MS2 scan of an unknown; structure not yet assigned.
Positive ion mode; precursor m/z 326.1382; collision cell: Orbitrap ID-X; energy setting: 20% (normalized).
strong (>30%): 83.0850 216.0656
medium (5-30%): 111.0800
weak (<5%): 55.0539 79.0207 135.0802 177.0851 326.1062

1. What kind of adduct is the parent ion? [M+H]+
2. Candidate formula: C19H19NO4
3. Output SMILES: C(=O)(OCc1cc(-c2cc3ccccc3o2)on1)C1CCCCC1
